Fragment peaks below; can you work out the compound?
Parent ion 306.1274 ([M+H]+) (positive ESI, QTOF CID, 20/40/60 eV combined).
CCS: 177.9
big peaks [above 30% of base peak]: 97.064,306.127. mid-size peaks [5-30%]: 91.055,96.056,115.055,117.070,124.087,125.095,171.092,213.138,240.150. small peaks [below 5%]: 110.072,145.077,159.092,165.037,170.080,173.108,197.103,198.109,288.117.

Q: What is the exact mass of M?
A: 305.1198
Q: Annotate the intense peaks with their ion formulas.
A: 117.070 C9H9+, 115.055 C9H7+, 96.056 C4H6N3+
Q: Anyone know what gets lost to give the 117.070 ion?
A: C6H11N3O2S
Q: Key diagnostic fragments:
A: 91.055 = benzyl/tropylium
Q: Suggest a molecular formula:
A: C15H19N3O2S
Q: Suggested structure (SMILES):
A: CCCc1cc(NS(=O)(=O)c2ccc3c(c2)CCC3)n[nH]1
